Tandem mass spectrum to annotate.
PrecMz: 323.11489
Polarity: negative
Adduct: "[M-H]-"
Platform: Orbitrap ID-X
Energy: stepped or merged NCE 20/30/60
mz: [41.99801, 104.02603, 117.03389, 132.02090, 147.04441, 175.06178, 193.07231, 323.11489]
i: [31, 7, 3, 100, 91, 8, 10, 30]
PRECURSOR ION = C17H15N4O3-
FORMULA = C17H16N4O3
GROUPS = amide, methoxy, benzene ring, furan
SMILES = COc1cccc2cc(C(=O)NC3CN(c4cnccn4)C3)oc12
